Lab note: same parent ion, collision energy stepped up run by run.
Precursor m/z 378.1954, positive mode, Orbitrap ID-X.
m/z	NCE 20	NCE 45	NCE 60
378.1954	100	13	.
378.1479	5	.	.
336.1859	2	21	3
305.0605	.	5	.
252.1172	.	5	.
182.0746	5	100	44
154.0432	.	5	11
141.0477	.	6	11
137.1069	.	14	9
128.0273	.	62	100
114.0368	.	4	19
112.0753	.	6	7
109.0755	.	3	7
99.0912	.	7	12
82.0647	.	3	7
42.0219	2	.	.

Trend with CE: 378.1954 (C18H28N5O2S+) dominant early, 128.0273 (C4H6N3S+) dominant late.
{"adduct": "[M+H]+", "formula": "C18H27N5O2S", "smiles": "CC(=O)N1CCN(CC#CCOC2CCN(c3nc(C)ns3)CC2)CC1"}
